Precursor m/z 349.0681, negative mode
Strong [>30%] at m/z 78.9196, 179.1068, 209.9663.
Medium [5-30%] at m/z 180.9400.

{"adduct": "[M-H]-", "formula": "C15H19BrN4O", "fragments": "179.1068 C9H13N3O-; 78.9196 Br-", "smiles": "C1CCCC(Cc2nnc(NCc3cncc(Br)c3)o2)C1", "name": "N-[(5-bromopyridin-3-yl)methyl]-5-(cyclohexylmethyl)-1,3,4-oxadiazol-2-amine", "instrument": "Bruker timsTOF Pro 2", "collision_energy": "40 eV", "ccs": "184.6"}
